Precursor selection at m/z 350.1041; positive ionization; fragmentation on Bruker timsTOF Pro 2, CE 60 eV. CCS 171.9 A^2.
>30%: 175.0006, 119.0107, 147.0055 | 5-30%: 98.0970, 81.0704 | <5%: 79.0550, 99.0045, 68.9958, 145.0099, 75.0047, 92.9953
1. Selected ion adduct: [M+H]+
2. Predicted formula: C15H18F3NO3S
3. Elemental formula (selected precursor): C15H19F3NO3S+
4. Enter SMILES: CCS(=O)C1CCCCC1NC(=O)c1cc(F)c(F)c(O)c1F
